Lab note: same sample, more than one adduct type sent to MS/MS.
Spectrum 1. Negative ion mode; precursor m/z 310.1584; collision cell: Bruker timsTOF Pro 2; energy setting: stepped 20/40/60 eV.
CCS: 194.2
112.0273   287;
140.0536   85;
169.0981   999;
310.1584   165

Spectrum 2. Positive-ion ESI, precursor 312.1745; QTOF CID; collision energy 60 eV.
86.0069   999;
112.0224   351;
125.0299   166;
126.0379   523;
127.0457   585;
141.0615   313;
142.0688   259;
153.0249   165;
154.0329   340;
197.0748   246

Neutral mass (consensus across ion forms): 311.1657 from 310.1584 as [M-H]-, 311.1672 from 312.1745 as [M+H]+
Which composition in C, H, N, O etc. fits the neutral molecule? C15H25N3O2S. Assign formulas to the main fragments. from the [M-H]- precursor, 169.0981 C8H13N2O2-; 140.0536 C7H10NS-; 112.0273 C4H4N2O2-. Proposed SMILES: CNC(=O)C(CC(C)C)NC(=O)c1cnc(C(C)(C)C)s1.
